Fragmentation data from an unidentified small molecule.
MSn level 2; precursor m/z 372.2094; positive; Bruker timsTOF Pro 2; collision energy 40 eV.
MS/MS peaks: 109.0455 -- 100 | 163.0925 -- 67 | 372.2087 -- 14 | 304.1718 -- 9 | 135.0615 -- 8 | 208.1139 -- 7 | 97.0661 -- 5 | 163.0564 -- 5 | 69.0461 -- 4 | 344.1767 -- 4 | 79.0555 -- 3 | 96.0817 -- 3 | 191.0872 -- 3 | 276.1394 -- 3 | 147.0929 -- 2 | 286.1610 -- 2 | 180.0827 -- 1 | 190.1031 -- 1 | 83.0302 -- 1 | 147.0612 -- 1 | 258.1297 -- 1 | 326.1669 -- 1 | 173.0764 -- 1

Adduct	[M+H]+
Formula	C21H26FN3O2
Smiles	O=C(NC1CC(Cn2ccnc2)CC1O)C1(Cc2cccc(F)c2)CCC1
